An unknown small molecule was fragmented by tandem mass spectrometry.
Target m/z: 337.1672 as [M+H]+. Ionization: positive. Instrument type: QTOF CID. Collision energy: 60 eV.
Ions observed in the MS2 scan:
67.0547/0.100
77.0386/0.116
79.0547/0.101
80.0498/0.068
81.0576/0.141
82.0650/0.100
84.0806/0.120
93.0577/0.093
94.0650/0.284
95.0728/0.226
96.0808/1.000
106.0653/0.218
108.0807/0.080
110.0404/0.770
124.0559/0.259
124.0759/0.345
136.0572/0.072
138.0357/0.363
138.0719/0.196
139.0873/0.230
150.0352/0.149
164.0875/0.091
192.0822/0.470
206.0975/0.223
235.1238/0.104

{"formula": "C16H21FN4O3", "smiles": "CNC(=O)NC(=O)CN1CCC(C(=O)Nc2ccc(F)cc2)CC1"}
